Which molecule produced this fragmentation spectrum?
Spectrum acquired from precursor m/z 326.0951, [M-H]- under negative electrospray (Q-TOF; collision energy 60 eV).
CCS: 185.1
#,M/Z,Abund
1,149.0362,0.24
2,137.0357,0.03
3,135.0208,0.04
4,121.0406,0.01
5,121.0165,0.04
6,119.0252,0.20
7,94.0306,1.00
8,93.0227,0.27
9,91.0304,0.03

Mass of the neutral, [M-H]- basis: 326.0951 + 1.0073 = 327.1024 Da
Accurate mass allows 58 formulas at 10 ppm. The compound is C17H14FN3O3 (+1.4 ppm, 12 rings plus double bonds).
Fragment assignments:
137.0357 C6H5N2O2-, loss of C11H8FNO
121.0165 C6H3NO2-, loss of C11H10FN2O
119.0252 C6H3N2O-, loss of C11H10FNO2
Pretty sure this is O=C(NCCc1coc(-c2ccc(F)cc2)n1)c1ccc(O)nc1 - formula checks out as C17H14FN3O3.
